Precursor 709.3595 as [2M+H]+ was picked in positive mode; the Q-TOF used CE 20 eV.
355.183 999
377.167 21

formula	C18H24F2N2O3
fragments	355.183 C18H25F2N2O3+
